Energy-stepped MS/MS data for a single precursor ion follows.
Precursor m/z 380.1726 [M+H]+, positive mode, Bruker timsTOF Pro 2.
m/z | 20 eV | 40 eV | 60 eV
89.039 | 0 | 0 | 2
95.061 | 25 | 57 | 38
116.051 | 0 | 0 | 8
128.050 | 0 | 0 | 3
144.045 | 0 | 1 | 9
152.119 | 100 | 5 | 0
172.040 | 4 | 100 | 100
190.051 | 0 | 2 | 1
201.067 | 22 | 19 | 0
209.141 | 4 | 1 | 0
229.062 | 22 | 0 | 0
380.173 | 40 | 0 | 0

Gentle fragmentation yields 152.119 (C8H14N3+) as the main ion, while stronger fragmentation makes 172.040 (C10H6NO2+) the main ion.
Note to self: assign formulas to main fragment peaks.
229.062 C12H9N2O3+, 201.067 C11H9N2O2+, 172.040 C10H6NO2+, 152.119 C8H14N3+, 95.061 C5H7N2+
What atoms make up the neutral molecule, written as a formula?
C20H21N5O3
Propose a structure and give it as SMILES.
Cn1ccnc1CN(C(=O)CNC(=O)c1cnc2ccccc2c1O)C1CC1
